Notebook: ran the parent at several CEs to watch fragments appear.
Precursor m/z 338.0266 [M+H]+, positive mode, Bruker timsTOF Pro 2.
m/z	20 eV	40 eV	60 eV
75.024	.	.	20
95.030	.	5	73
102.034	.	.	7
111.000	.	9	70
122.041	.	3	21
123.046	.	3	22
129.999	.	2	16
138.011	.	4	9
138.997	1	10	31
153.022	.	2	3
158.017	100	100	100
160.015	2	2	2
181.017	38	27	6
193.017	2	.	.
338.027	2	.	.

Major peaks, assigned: 181.017 C8H6ClN2O+, 158.017 C7H6ClFN+, 129.999 C6H4ClF+, 122.041 C7H5FN+, 111.000 C6H4Cl+, 95.030 C6H4F+. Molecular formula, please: C15H10Cl2FN3O. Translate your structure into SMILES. Fc1ccc(NCc2nnc(-c3cccc(Cl)c3)o2)c(Cl)c1.
